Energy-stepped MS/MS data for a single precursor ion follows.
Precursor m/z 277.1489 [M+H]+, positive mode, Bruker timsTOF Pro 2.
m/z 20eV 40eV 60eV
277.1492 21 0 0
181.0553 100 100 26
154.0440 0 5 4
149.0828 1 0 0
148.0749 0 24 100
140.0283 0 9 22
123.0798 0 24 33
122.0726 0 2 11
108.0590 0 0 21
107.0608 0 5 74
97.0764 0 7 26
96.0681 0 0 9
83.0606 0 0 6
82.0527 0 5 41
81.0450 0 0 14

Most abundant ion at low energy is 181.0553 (C7H9N4S+); at high energy it is 148.0749 (C7H8N4+).
- Peak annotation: 181.0553 C7H9N4S+, 148.0749 C7H8N4+
- Suggest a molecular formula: C14H20N4S
- Inferred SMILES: Cc1cc2nnc(SC3CCCC3(C)C)n2c(C)n1
